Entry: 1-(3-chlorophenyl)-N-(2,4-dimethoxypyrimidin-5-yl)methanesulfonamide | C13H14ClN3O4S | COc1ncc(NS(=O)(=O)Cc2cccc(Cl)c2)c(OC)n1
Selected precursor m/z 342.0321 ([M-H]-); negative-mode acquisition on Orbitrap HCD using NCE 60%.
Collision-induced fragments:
- BIG PEAKS, > 30 %: 109.0272 [C4H3N3O-]; 124.0506 [C5H6N3O-]
- MID-SIZE PEAKS, 5–30 %: 124.0142; 63.9617 [O2S-]; 79.9566 [O3S-]; 139.0376 [C5H5N3O2-]; 138.0298 [C5H4N3O2-]
- SMALL PEAKS, ≤ 5 %: 41.9980; 137.0219 [C5H3N3O2-]; 185.9965; 152.0453 [C6H6N3O2-]
